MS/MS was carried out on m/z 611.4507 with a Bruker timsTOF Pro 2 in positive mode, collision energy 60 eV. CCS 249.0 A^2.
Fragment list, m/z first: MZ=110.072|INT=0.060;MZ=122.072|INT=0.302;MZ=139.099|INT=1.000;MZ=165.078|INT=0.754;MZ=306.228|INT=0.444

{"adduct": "[2M+H]+", "formula": "C16H27N5O", "fragments": "306.228 C16H28N5O+, 165.078 C7H9N4O+, 139.099 C6H11N4+, 122.072 C6H8N3+, 110.072 C5H8N3+", "groups": "urea", "smiles": "CC(C)CC1(CNC(=O)NCc2nnc3n2CCC3)CCC1"}
